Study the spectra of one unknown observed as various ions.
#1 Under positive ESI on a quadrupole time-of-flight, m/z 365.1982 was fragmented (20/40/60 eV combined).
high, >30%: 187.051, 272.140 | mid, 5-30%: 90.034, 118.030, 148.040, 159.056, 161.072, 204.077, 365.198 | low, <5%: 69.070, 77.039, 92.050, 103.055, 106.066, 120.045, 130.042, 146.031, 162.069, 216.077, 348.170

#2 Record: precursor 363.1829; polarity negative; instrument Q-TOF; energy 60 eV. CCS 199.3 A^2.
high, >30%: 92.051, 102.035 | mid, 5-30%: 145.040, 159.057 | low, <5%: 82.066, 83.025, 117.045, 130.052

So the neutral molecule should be 364.1909 from 365.1982 as [M+H]+, 364.1902 from 363.1829 as [M-H]-.
Formula: C21H24N4O2
Fragments: from the [M+H]+ precursor, 272.140 C15H18N3O2+; 204.077 C10H10N3O2+; 187.051 C10H7N2O2+; 159.056 C9H7N2O+; 90.034 C6H4N+
Smiles: Cc1nnc(-c2cccc(C(=O)NCC(Nc3ccccc3)C(C)C)c2)o1
Name: 3-(5-methyl-1,3,4-oxadiazol-2-yl)-N-[3-methyl-2-(phenylamino)butyl]benzamide
